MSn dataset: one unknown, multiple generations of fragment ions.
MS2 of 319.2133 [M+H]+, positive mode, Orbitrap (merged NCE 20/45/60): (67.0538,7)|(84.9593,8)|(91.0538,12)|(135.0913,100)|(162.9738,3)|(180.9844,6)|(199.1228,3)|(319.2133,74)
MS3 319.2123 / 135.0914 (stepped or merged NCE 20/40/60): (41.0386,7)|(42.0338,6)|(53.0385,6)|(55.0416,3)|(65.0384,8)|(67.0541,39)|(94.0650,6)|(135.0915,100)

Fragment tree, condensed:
C17H27N4O2+, minus C9H16N2O2 gives C8H11N2+
FORMULA: C17H26N4O2
SMILES: Cn1nc2c(c1CN1CCOC(C(=O)N3CCCC3)C1)CCC2
